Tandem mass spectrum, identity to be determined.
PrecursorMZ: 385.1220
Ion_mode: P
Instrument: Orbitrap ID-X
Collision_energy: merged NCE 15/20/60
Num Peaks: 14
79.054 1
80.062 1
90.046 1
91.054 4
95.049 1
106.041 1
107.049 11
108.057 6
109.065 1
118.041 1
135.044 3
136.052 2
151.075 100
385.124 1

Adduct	[M+H]+
Fragments	151.075 C9H11O2+, 108.057 C7H8O+, 107.049 C7H7O+
Formula	C20H20N2O4S
Groups	methoxy, secondary amine, benzene ring, thiazole
Smiles	C(NCc1ccc(OC)c(OC)c1)c1csc(-c2ccc3c(c2)OCO3)n1
